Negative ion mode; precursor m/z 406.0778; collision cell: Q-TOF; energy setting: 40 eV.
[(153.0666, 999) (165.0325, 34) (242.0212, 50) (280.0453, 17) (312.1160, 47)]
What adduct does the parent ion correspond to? [M+HCOO]-. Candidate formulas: C13H11F4N5O3 (-0.6 ppm), C8H12ClF4N9O (+1.8 ppm), C15H15ClF3N3O2 (-2.5 ppm), C16H16N3O5P (-8.8 ppm); 116 CHNOPSFCl formulas within 10 ppm. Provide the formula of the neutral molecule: C15H15ClF3N3O2. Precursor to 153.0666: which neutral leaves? C9H7ClF3NO2. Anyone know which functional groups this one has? aniline nitrogen, benzene ring, trifluoromethyl, aryl chloride. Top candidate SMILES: FC(F)(F)c1cc(Cl)cc(NCc2noc(C3CCOCC3)n2)c1.
